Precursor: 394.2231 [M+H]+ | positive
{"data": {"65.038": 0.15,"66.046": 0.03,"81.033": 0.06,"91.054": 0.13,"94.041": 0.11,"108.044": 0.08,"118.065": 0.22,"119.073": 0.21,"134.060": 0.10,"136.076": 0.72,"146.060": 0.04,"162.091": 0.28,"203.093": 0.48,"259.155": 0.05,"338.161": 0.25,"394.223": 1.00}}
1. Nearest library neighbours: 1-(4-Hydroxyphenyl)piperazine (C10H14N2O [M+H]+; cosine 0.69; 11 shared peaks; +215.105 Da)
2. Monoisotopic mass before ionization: 393.2165
3. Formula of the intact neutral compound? C22H27N5O2
4. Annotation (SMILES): CCC(C)n1ncn(-c2ccc(N3CCN(c4ccc(O)cc4)CC3)cc2)c1=O
5. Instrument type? Orbitrap ID-X, MSn scans merged into one pseudo-MS2
6. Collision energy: NCE 20/40/45/60 merged
